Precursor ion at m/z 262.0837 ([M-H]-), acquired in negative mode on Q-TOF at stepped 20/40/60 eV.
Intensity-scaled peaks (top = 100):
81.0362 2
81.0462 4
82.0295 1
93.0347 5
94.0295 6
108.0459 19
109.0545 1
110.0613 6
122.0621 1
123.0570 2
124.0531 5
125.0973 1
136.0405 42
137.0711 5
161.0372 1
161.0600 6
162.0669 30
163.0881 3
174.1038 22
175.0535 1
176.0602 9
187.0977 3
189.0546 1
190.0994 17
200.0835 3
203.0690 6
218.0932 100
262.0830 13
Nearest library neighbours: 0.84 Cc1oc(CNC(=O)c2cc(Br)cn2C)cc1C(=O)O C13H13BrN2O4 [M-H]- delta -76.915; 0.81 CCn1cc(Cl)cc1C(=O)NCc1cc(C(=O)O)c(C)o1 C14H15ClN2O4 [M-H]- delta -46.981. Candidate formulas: C12H19ClFNS (-0.4 ppm), C12H13N3O4 (+1.4 ppm), C11H16F2NO2P (+8.8 ppm); 20 CHNOPSFCl formulas within 10 ppm. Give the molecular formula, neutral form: C12H13N3O4. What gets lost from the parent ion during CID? CO2 (carbon dioxide) to 218.0932. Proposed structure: Cc1oc(CNC(=O)c2ccnn2C)cc1C(=O)O.
